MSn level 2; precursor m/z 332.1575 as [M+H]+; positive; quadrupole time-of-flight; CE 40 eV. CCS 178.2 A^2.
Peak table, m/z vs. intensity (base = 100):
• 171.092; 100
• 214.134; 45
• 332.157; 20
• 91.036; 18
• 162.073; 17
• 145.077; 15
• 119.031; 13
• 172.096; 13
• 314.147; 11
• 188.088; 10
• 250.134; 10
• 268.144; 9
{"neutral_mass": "331.1496", "precursor_ion": "C18H20F2N3O+", "fragments": "314.147 C18H18F2N3+; 250.134 C16H16N3+; 214.134 C13H16N3+; 188.088 C9H12F2NO+; 171.092 C8H12FN2O+; 162.073 C7H10F2NO+; 119.031 C5H5F2O+; 91.036 C4H5F2+", "neutral_losses": "H2O (water) to 314.147", "formula": "C18H19F2N3O", "rdbe": "10", "groups": "amide, aniline nitrogen, benzene ring, pyridine, piperazine", "smiles": "O=C(C1CC(F)(F)C1)N1CCN(c2ccc3ccccc3n2)CC1"}
